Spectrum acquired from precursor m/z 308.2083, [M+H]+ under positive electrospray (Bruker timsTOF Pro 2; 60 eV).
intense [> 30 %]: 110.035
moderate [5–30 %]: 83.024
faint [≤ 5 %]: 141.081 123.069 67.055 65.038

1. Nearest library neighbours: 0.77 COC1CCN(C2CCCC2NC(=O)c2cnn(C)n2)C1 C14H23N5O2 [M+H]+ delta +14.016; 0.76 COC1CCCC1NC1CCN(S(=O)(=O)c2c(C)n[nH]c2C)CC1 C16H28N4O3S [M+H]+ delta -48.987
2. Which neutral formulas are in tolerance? C15H25N5O2 (+0.6 ppm), C12H26FN5O3 (-3.1 ppm), C14H30ClN3O2 (-5.3 ppm), C13H24F3N5 (+8.6 ppm), C15H30FNO2S (+9.4 ppm); 9 CHNOPSFCl formulas within 10 ppm
3. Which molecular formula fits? C15H25N5O2
4. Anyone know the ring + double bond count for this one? 6
5. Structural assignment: COC1CCN(C2CCCC2N(C)C(=O)c2cnn(C)n2)C1
6. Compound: N-[(1R,2S)-2-(3-methoxypyrrolidin-1-yl)cyclopentyl]-N,2-dimethyl-2H-1,2,3-triazole-4-carboxamide
